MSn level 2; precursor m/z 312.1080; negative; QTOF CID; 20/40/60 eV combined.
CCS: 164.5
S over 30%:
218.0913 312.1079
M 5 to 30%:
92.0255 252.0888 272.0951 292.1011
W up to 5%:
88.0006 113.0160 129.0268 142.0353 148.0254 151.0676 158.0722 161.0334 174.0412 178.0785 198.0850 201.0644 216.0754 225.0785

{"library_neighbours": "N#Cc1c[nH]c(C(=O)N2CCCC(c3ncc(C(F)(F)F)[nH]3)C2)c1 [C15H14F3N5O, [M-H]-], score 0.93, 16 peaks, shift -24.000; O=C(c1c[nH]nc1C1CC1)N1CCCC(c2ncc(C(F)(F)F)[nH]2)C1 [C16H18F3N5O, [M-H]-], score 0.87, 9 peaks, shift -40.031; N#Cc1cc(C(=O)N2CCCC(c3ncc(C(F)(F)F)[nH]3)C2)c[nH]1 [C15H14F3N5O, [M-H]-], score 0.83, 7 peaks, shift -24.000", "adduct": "[M-H]-", "candidate_formulas": "C13H14F3N5O (+0.7 ppm), C12H18F3NO5 (+5.0 ppm), C18H19NO2S (+5.2 ppm), C15H23NO2S2 (-5.6 ppm), C7H16F5N5O3 (-6.6 ppm); 37 CHNOPSFCl formulas within 10 ppm", "formula": "C13H14F3N5O", "neutral_losses": "FH (hydrogen fluoride) to 292.1011", "smiles": "O=C(c1cc[nH]n1)N1CCCC(c2ncc(C(F)(F)F)[nH]2)C1"}
